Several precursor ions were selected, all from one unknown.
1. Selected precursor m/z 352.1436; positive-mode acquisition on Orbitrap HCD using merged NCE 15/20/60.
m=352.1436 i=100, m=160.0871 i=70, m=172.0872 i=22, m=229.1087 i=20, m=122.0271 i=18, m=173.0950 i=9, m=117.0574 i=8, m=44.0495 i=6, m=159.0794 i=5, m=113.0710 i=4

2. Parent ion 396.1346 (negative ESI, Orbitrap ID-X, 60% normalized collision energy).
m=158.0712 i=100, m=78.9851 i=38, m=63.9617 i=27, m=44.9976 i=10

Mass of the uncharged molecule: 351.1363 from 352.1436 as [M+H]+; 351.1364 from 396.1346 as [M+HCOO]-.
1. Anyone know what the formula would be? C15H21N5O3S
2. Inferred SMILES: Cc1cc(-c2ccncc2)nn1CCNC(=O)CN(C)S(C)(=O)=O
